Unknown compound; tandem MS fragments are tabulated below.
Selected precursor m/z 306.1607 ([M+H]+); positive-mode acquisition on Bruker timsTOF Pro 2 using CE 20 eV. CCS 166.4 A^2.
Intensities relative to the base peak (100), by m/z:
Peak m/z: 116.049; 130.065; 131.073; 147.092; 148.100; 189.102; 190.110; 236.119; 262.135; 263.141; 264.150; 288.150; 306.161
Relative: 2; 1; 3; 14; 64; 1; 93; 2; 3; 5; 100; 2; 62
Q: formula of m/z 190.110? C11H14N2O+. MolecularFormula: C19H19N3O. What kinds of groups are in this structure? amide; aniline nitrogen; nitrile; benzene ring. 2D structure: CC(=O)N1CCCN(Cc2cccc(C#N)c2)c2ccccc21.
